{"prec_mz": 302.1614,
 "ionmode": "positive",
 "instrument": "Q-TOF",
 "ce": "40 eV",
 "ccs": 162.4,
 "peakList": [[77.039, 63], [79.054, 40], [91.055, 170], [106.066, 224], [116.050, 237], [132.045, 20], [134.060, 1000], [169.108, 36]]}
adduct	[M+H]+
formula	C15H19N5O2
groups	amide; aniline nitrogen; benzene ring; piperidine
smiles	CNc1ccccc1C(=O)N1CCCC(c2nc(=O)[nH][nH]2)C1
